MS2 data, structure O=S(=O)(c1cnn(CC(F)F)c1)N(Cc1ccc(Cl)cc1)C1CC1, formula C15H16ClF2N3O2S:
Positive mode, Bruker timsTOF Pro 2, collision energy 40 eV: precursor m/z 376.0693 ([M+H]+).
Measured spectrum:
m/z (Th) | intensity
:-: | :-:
125.016 | 100
132.050 | 47
197.020 | 37
133.057 | 18
159.073 | 11
179.009 | 9
195.004 | 8
Ion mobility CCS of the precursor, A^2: 175.0
